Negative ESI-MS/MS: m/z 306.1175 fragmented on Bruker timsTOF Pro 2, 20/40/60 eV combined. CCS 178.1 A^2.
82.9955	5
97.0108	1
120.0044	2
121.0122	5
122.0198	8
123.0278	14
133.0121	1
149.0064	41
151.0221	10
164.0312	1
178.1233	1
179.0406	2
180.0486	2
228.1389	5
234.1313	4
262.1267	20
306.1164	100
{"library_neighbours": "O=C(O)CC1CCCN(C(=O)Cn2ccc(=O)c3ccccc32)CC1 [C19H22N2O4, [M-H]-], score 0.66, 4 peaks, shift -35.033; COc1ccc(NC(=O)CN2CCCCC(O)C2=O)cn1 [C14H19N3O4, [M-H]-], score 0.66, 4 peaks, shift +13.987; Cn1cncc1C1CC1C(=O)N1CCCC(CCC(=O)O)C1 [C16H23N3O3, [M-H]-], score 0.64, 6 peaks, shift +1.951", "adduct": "[M-H]-", "candidate_formulas": "C16H21NO3S (+1.8 ppm), C9H15F6N5 (+5.2 ppm), C7H20F2N5O4P (+8.7 ppm); 32 CHNOPSFCl formulas within 10 ppm", "formula": "C16H21NO3S", "groups": "carboxylic acid, amide, thiophene", "name": "rac-2-{N-cyclohexyl-1-[(1R,2R)-2-(thiophen-3-yl)cyclopropyl]formamido}acetic acid", "smiles": "O=C(O)CN(C(=O)C1CC1c1ccsc1)C1CCCCC1"}
